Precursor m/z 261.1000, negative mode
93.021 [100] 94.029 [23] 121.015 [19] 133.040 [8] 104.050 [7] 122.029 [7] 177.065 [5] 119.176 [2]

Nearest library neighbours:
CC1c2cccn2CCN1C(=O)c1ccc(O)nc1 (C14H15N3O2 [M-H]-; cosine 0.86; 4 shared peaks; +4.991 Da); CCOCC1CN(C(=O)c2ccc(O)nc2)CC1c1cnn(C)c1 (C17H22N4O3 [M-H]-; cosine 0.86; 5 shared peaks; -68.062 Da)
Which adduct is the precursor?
[M-H]-
Computed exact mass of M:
262.1066
Formulas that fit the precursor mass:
C12H14N4O3 (+2.6 ppm), C12H22O2S2 (+4.4 ppm), C11H18O7 (+7.7 ppm); 16 CHNOPSFCl formulas within 10 ppm
Q: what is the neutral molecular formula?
C12H14N4O3
MS2 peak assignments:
177.065 C9H9N2O2-, 133.040 C7H5N2O-, 94.029 C5H4NO-
Any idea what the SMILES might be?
O=C(c1ccc(=O)[nH]c1)N1CCN2C(=O)NCC2C1
Instrument:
Bruker timsTOF Pro 2
CE:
60 eV
CCS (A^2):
168.5
